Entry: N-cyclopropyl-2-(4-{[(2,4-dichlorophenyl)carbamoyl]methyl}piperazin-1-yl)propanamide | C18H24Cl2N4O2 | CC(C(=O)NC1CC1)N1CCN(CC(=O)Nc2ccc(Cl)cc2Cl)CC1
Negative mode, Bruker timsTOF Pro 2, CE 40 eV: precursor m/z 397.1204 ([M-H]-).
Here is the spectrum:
159.973:100[C6H4Cl2N-] 180.113:26[C9H14N3O-] 208.143:6 208.148:2 397.117:2[C18H23Cl2N4O2-]
Ion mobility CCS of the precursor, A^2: 195.3
